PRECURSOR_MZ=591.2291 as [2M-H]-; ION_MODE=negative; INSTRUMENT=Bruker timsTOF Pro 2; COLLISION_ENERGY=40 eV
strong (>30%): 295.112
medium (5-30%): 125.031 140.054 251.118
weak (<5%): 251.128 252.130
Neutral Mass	296.1195
Formula	C14H20N2O3S
Fragments	295.112 C14H19N2O3S-; 140.054 C7H10NS-
Rdbe	6
Smiles	CC(NC(=O)C1CC1C(=O)O)c1nc(C(C)(C)C)cs1
Name	2-{[1-(4-tert-butyl-1,3-thiazol-2-yl)ethyl]carbamoyl}cyclopropane-1-carboxylic acid
